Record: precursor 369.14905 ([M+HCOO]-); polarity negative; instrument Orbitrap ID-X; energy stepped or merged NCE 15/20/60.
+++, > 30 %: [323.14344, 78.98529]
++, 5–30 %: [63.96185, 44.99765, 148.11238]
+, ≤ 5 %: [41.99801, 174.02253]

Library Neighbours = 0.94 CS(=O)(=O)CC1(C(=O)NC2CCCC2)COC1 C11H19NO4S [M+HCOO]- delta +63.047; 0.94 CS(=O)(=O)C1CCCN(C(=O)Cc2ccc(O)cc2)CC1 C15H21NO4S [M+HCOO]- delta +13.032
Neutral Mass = 324.1508
Formula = C16H24N2O3S
Smiles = CC(C)(C)c1ccc(NC(=O)N2CCC(S(C)(=O)=O)C2)cc1
